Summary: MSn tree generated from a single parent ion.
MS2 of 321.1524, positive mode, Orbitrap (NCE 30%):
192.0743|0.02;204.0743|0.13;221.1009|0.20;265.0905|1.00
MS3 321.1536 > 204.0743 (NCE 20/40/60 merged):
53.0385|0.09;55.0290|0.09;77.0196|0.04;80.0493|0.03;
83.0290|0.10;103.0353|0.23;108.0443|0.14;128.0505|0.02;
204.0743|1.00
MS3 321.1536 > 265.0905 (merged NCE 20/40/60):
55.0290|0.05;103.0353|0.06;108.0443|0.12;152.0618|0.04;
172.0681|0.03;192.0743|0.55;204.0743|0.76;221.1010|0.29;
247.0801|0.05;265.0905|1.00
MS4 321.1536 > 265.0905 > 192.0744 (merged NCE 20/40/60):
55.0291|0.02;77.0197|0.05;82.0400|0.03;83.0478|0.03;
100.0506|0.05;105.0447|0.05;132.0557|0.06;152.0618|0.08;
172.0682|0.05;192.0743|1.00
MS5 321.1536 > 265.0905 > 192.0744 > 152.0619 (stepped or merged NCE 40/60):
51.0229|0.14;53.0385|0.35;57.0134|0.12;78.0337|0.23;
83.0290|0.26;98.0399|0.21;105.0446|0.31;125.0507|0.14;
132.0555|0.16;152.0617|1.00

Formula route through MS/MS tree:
C13H20F3N4O2+ -(C5H11NO2)-> C8H9F3N3+
C13H20F3N4O2+ -(C4H8)-> C9H12F3N4O2+ -(C2H3NO2)-> C7H9F3N3+ -(F2H2)-> C7H7FN3+
ADDUCT	[M+H]+
FORMULA	C13H19F3N4O2
SMILES	CC(C)(C)OC(=O)NCc1nnc2n1CC(C(F)(F)F)CC2
